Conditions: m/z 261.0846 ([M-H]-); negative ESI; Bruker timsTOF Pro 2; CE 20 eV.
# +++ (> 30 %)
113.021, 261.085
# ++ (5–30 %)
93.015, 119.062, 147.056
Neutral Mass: 262.0918
Precursor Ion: C14H11F2N2O-
Fragments: 147.056 C8H7N2O-; 113.021 C6H3F2-; 93.015 C6H2F-
Formula: C14H12F2N2O
Rdbe: 9
Groups: amide; benzene ring; pyridine; aryl fluoride
Smiles: Cc1ccc(CNC(=O)c2cc(F)cc(F)c2)cn1
